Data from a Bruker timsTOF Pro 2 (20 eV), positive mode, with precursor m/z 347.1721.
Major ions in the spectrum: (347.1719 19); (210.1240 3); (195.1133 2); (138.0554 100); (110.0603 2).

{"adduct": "[M+H]+", "formula": "C17H22N4O4", "precursor_ion": "C17H23N4O4+", "fragments": "138.0554 C7H8NO2+", "smiles": "Cc1cc(CCC(=O)N2CC(C)OC(c3nc(C4CC4)no3)C2)no1"}
